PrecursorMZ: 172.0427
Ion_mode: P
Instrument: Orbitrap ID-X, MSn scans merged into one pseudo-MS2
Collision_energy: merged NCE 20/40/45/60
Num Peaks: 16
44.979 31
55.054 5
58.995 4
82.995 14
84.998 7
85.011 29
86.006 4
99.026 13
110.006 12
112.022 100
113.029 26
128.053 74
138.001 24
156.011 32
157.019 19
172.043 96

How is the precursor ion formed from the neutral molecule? [M+H]+. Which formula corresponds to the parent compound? C7H9NO2S. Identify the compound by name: 4-Isopropylthiazole-5-carboxylic acid. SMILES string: CC(C)c1ncsc1C(=O)O.
